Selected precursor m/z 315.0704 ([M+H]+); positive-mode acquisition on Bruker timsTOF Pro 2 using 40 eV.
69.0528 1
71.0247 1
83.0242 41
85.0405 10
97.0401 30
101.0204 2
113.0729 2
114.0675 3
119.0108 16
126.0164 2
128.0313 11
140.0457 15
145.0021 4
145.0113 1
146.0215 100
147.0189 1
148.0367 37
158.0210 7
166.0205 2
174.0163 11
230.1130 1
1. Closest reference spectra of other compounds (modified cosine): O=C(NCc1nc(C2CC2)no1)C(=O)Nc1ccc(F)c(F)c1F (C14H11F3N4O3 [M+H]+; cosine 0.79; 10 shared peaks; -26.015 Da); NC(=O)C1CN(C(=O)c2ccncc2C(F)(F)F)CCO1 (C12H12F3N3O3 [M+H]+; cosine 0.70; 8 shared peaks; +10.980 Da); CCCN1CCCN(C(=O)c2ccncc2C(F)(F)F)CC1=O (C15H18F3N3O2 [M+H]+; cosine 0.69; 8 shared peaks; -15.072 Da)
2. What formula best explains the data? C12H9F3N4O3
3. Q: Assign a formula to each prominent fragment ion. 148.0367 C6H5F3N+, 146.0215 C6H3F3N+, 83.0242 C3H3N2O+
4. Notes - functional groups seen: amide, benzene ring, aryl fluoride
5. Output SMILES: Cc1noc(CNC(=O)C(=O)Nc2cc(F)c(F)cc2F)n1
6. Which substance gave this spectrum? N-[(3-methyl-1,2,4-oxadiazol-5-yl)methyl]-N'-(2,4,5-trifluorophenyl)ethanediamide
